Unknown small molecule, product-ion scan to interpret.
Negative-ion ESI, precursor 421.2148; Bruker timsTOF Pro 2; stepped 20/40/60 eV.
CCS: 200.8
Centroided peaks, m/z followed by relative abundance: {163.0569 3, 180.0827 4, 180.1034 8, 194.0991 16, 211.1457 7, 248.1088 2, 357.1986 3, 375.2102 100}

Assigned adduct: [M+HCOO]-. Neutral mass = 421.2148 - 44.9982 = 376.2166 Da.
Taking C21H29FN2O3 from the 45 candidates at 10 ppm (+1.0 ppm error, RDBE 8).
Working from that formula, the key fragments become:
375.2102 C21H28FN2O3-, loss of formic acid from the adduct (CH2O2)
211.1457 C11H19N2O2-, loss of C11H11FO3
194.0991 C11H13FNO-, loss of C11H17NO4
180.1034 C10H14NO2-, loss of C12H16FNO3
180.0827 C10H11FNO-, loss of C12H19NO4
Proposed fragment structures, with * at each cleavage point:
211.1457 *N1CCC(O)(CNC(=O)CC2(C)CC2)C1
180.0827 *N(*)C(=O)CC(C)c1cccc(F)c1
Everything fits N-({1-[3-(3-fluorophenyl)butanoyl]-3-hydroxypyrrolidin-3-yl}methyl)-2-(1-methylcyclopropyl)acetamide, C21H29FN2O3, SMILES CC(CC(=O)N1CCC(O)(CNC(=O)CC2(C)CC2)C1)c1cccc(F)c1.
